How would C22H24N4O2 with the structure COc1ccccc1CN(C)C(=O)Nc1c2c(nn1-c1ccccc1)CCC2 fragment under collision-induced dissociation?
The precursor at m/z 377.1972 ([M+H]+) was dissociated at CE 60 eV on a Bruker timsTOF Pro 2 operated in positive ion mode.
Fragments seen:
91.0546 (100, C7H7+), 121.0651 (19, C8H9O+), 157.0758 (26, C10H9N2+), 158.0753 (24), 181.0761 (14, C12H9N2+), 182.0836 (16, C12H10N2+), 183.0913 (25, C12H11N2+), 226.0981 (20, C13H12N3O+)
